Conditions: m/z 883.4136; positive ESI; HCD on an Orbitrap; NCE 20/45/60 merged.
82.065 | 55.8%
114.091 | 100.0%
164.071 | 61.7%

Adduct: [M+H]+
Formula: C49H54N8O8
Fragments: 164.071 C9H10NO2+, 114.091 C6H12NO+, 82.065 C5H8N+
Groups: amide; methoxy; carbamate; benzene ring; pyrrolidine; imidazole
Name: Velpatasvir
Smiles: COCC1CC(c2ncc(-c3ccc4c(c3)COc3cc5c(ccc6[nH]c(C7CCC(C)N7C(=O)C(NC(=O)OC)C(C)C)nc65)cc3-4)[nH]2)N(C(=O)C(NC(=O)OC)c2ccccc2)C1
